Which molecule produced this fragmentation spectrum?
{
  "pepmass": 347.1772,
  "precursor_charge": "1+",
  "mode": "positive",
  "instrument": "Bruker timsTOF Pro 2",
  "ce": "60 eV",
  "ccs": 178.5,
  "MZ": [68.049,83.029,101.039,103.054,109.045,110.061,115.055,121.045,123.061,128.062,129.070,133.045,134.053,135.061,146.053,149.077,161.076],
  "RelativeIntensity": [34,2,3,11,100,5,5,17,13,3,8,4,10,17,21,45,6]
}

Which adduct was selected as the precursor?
[M+H]+
Provide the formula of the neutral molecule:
C19H23FN2O3
Structure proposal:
Cc1noc(C)c1CN(C)C(=O)C1(c2cccc(F)c2)CCOCC1
What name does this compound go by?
N-[(3,5-dimethyl-1,2-oxazol-4-yl)methyl]-4-(3-fluorophenyl)-N-methyloxane-4-carboxamide
